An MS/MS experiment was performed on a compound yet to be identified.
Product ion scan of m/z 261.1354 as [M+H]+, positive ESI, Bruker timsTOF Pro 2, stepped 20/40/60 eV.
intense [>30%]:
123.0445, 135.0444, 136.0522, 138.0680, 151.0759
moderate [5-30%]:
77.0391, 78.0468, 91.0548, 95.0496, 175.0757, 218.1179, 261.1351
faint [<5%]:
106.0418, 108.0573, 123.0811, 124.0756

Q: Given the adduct [M+H]+, what is the neutral mass? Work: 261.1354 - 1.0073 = 260.1281 Da.
Taking C13H16N4O2 from the 12 candidates at 10 ppm (+3.1 ppm error, RDBE 8).
Annotated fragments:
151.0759 C9H11O2+, loss of C4H6N4
135.0444 C8H7O2+, loss of C5H10N4
123.0445 C7H7O2+, loss of C6H10N4
95.0496 C6H7O+, loss of C7H10N4O
91.0548 C7H7+, loss of C6H10N4O2
78.0468 C6H6+, loss of C7H11N4O2
77.0391 C6H5+, loss of C7H12N4O2; phenyl
Product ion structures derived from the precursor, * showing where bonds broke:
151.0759 *COc1ccc(C)cc1OC
135.0444 *Oc1ccc(C)cc1OC
91.0548 *c1ccc(C)cc1*
Which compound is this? 1-cyclopropyl-5-[(2-methoxy-4-methylphenoxy)methyl]-1H-1,2,3,4-tetrazole, C13H16N4O2, SMILES c1cc(C)cc(OC)c1OCc1nnnn1C1CC1.
